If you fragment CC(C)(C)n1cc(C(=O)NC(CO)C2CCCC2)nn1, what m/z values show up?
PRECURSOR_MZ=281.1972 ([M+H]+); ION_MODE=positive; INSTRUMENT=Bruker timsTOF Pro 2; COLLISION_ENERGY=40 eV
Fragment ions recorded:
add_peak(67.0558, 8) C5H7+ | add_peak(68.0150, 4) C3H2NO+ | add_peak(73.0403, 6) | add_peak(85.0406, 12) | add_peak(91.0550, 6) C7H7+ | add_peak(93.0708, 13) C7H9+ | add_peak(95.0865, 100) C7H11+ | add_peak(96.0201, 23) C3H2N3O+ | add_peak(105.0716, 3) | add_peak(106.0674, 4) C7H8N+ | add_peak(112.1125, 34) C7H14N+ | add_peak(113.0464, 13) C3H5N4O+ | add_peak(122.0969, 6) C8H12N+ | add_peak(140.1078, 10) C8H14NO+ | add_peak(152.1092, 5) | add_peak(180.1012, 22)
Ion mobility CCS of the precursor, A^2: 173.1
